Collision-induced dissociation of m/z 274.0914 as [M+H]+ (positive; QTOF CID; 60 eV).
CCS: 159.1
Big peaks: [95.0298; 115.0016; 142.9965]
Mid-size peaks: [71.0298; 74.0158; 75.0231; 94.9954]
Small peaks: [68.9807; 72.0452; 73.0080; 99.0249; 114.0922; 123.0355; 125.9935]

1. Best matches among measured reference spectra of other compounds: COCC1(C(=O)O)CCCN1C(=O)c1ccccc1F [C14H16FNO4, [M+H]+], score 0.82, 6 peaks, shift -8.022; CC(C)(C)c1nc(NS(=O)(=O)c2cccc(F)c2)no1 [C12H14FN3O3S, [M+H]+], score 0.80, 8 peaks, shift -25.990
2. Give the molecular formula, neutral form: C12H16FNO3S
3. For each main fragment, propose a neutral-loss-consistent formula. 142.9965 C6H4FOS+, 115.0016 C5H4FS+, 95.0298 C6H4F+
4. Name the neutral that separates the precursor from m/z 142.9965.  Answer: C6H13NO2
5. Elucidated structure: CCCNC(=O)CCS(=O)(=O)c1ccc(F)cc1
